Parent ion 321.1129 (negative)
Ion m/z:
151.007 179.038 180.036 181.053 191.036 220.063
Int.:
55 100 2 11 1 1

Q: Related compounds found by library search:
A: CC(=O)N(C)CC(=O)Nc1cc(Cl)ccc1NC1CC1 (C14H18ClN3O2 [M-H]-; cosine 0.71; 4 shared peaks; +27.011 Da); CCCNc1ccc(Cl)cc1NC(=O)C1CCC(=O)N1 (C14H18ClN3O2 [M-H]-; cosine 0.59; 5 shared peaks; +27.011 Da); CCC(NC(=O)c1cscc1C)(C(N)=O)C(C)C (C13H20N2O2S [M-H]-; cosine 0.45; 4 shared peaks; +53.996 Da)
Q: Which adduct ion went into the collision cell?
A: [M-H]-
Q: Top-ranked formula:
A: C15H19ClN4O2
Q: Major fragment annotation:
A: 181.053 C9H10ClN2-; 179.038 C9H8ClN2-; 151.007 C7H4ClN2-
Q: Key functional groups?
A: amide; aniline nitrogen; urea; benzene ring; aryl chloride
Q: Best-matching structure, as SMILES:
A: O=C(CN1CCCNC1=O)Nc1cc(Cl)ccc1NC1CC1
Q: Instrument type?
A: Bruker timsTOF Pro 2
Q: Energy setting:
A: 40 eV
Q: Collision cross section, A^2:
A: 178.7
